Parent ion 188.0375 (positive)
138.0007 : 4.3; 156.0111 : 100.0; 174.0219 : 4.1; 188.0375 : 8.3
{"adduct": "[M+H]+", "candidate_formulas": "C7H9NO3S (-0.5 ppm), C5H11F2NS2 (+0.7 ppm), C5H3F2N5O (-1.8 ppm), C8H2FN5 (+4.3 ppm)", "formula": "C7H9NO3S", "fragments": "174.0219 C6H8NO3S+, 156.0111 C6H6NO2S+, 138.0007 C6H4NOS+", "smiles": "COC(C)c1nc(C(=O)O)cs1", "name": "2-(1-methoxyethyl)-1,3-thiazole-4-carboxylic acid", "instrument": "Orbitrap ID-X", "collision_energy": "NCE 15"}
